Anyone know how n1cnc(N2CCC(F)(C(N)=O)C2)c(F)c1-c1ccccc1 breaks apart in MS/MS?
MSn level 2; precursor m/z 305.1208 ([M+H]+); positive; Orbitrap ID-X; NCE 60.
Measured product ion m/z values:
#Ion m/z	RelativeIntensity	Annotation
68.0493	53	C4H6N+
104.0493	61
137.0509	44	C7H6FN2+
174.0588	226	C10H7FN2+
175.0666	48	C10H8FN2+
190.0774	155	C10H9FN3+
195.0916	60	C13H11N2+
197.0820	67
202.0774	291	C11H9FN3+
213.0822	214	C13H10FN2+
216.0569	70
220.0870	148	C14H10N3+
222.1027	79	C14H12N3+
226.0775	41	C13H9FN3+
240.0930	749	C14H11FN3+
257.1195	44	C14H14FN4+
258.1037	154
268.0881	331	C15H11FN3O+
285.1148	999	C15H14FN4O+
305.1208	115	C15H15F2N4O+
